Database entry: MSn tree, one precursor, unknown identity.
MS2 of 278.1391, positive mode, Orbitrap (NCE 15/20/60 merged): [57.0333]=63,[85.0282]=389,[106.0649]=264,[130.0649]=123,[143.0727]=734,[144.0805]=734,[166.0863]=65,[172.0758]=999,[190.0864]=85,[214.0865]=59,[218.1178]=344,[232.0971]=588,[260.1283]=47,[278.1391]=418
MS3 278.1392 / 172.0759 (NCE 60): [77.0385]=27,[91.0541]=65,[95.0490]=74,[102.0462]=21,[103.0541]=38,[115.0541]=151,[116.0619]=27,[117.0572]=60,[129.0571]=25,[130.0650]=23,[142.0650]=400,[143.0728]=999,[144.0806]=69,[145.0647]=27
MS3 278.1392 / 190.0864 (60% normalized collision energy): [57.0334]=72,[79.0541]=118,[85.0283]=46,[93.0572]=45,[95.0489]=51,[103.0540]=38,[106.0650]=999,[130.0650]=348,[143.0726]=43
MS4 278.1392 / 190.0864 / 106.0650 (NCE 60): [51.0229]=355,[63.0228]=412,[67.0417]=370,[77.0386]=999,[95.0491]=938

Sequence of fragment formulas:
C15H20NO4+, minus C4H10O3 gives C11H10NO+
C15H20NO4+, minus C4H8O2 gives C11H12NO2+, minus C4H4O2 gives C7H8N+
Question: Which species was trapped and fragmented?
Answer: [M+H]+
Question: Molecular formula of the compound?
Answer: C15H19NO4
Question: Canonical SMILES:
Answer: CCOC1CC1C(=O)Nc1ccc(CCC(=O)O)cc1
